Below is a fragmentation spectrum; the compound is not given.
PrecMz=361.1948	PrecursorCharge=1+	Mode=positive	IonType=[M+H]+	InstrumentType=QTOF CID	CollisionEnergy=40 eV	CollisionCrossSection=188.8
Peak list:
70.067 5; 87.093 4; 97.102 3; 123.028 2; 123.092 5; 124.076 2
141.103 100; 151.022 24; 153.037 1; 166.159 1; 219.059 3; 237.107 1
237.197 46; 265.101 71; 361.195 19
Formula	C20H28N2O2S
Smiles	N1(C2CCCCCC2)CCC(NC(=O)C2CSc3ccccc3O2)C1
